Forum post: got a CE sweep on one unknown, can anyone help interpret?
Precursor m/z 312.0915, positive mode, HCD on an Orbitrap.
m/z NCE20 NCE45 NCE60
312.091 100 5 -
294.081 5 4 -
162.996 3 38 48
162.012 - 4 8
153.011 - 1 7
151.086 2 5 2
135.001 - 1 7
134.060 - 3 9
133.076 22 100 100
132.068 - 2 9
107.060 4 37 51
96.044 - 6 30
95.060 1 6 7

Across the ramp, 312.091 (C15H14N5OS+) is the base peak at the low end and 133.076 (C8H9N2+) at the high end.
Which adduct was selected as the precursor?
[M+H]+
What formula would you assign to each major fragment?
162.996 C7H3N2OS+; 133.076 C8H9N2+; 107.060 C6H7N2+
Deduce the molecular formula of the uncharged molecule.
C15H13N5OS
Structure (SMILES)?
O=C(NC1CN(c2ccccn2)C1)c1ccc2nsnc2c1
